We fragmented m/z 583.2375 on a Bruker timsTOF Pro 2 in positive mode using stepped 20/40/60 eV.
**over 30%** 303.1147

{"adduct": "[2M+Na]+", "formula": "C14H20N2O2S"}
